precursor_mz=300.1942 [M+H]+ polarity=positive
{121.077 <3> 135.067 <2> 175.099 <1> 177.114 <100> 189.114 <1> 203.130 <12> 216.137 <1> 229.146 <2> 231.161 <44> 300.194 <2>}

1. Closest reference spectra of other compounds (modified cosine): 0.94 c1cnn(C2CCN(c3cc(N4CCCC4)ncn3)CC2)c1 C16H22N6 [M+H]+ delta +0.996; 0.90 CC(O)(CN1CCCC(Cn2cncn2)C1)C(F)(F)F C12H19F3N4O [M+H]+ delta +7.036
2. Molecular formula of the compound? C15H21N7
3. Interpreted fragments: 231.161 C13H19N4+, 203.130 C11H15N4+, 177.114 C9H13N4+
4. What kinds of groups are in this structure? piperidine; pyrrolidine; pyrimidine
5. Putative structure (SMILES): C1(n2cncn2)CCN(c2cc(N3CCCC3)ncn2)CC1
6. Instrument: Bruker timsTOF Pro 2
7. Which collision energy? 40 eV
8. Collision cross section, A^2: 176.1
